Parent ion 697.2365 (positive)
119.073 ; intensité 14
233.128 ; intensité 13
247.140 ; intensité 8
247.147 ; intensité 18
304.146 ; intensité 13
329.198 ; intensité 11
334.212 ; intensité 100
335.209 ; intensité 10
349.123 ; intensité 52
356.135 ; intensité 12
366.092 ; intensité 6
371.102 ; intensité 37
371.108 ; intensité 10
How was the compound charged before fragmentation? [2M+H]+. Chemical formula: C17H20N2O4S. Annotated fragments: 119.073 C8H9N+. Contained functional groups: amide, phenol, aniline nitrogen, sulfonamide, benzene ring. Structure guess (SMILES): O=C(Cc1cccc(O)c1)NC(C)c1ccccc1NS(C)(=O)=O. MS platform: Bruker timsTOF Pro 2. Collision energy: 20/40/60 eV combined. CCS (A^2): 244.2.
